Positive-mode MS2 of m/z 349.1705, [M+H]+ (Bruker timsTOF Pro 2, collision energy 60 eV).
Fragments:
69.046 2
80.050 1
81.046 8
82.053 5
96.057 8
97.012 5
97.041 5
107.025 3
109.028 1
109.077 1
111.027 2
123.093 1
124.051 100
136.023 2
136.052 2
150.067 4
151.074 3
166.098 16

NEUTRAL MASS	348.1620
FORMULA	C17H24N4O2S
RDBE	8
GROUPS	urea; morpholine; thiophene; pyrazole
SMILES	CC1CN(C(=O)Nc2cn(C)nc2C(C)C)CC(c2ccsc2)O1
